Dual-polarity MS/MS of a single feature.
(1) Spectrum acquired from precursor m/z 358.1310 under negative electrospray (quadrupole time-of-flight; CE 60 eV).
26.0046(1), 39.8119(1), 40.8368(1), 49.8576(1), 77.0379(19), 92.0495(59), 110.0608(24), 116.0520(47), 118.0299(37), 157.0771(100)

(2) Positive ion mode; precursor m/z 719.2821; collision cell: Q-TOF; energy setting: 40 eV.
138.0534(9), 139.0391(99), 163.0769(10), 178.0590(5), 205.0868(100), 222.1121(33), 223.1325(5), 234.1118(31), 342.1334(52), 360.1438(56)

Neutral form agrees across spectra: 359.1383 from 358.1310 as [M-H]-; 359.1374 from 719.2821 as [2M+H]+.
MolecularFormula:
C19H21NO6
Note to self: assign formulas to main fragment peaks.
from the [M-H]- precursor, 118.0299 C7H4NO-, 116.0520 C8H6N-, 110.0608 C6H8NO-
Structure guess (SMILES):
Cc1oc(CNC(=O)CCc2ccc3c(c2)OCCCO3)cc1C(=O)O
Give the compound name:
5-{[3-(3,4-dihydro-2H-1,5-benzodioxepin-7-yl)propanamido]methyl}-2-methylfuran-3-carboxylic acid
